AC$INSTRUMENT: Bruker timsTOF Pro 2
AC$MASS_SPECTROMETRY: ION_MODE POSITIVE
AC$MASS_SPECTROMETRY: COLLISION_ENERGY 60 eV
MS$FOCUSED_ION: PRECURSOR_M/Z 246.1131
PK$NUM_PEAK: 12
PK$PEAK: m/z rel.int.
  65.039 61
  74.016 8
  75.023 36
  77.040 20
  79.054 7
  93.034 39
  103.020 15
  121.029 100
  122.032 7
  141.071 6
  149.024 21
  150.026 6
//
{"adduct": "[M+H]+", "formula": "C14H15NO3", "fragments": "149.024 C8H5O3+, 121.029 C7H5O2+, 93.034 C6H5O+, 75.023 C6H3+, 65.039 C5H5+", "diagnostic_ions": "77.040 = phenyl", "smiles": "C=C1CCN(C(=O)c2cccc(C(=O)O)c2)CC1"}
